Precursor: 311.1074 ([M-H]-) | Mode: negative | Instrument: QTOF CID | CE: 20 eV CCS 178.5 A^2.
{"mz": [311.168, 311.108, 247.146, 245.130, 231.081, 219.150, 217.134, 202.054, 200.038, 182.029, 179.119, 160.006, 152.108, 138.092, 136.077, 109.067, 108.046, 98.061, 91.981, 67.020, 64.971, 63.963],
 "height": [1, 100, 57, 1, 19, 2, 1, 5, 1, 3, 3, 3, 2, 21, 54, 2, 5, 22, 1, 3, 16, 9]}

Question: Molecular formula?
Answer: C14H20N2O4S
Question: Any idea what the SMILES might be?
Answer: CC1CC1C(=O)N1CC(CS(=O)(=O)NCc2ccco2)C1
Question: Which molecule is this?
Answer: N-[(furan-2-yl)methyl]-1-[1-(2-methylcyclopropanecarbonyl)azetidin-3-yl]methanesulfonamide
